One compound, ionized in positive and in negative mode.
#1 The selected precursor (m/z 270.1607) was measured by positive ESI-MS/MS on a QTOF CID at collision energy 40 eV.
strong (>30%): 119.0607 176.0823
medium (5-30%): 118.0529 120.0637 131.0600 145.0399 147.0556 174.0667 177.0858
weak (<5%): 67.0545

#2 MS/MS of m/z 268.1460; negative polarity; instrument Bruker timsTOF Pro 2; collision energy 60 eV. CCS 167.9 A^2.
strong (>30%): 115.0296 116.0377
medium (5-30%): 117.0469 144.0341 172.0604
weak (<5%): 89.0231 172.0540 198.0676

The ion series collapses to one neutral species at 269.1534 from 270.1607 as [M+H]+, 269.1533 from 268.1460 as [M-H]-.
1. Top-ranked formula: C16H19N3O
2. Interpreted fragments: from the [M-H]- precursor, 172.0540 C9H6N3O-; 144.0341 C8H4N2O-; 117.0469 C7H5N2-; 116.0377 C7H4N2-; 115.0296 C7H3N2-
3. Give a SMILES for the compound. CN(C(=O)c1c[nH]c2ncccc12)C(C1CC1)C1CC1
